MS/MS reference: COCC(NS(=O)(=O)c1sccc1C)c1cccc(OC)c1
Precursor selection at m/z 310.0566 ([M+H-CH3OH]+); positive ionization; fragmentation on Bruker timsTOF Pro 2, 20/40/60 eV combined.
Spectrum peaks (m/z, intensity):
tall at m/z 160.9738 [C5H5O2S2+].
medium at m/z 85.0122 [C4H5S+]	97.0114 [C5H5S+]	104.0494 [C7H6N+]	113.0042	113.0075	117.0586 [C8H7N+]	134.0595 [C8H8NO+]	148.0753 [C9H10NO+]	149.0831 [C9H11NO+]	194.0305 [C6H12NO2S2+].
short at m/z 112.0766.
